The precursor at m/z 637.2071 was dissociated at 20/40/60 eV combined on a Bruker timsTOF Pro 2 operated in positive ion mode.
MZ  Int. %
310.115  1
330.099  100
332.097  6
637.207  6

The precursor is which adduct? [2M+Na]+. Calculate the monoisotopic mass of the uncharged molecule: 307.1088. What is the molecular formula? C15H18ClN3O2. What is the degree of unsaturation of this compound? 8.
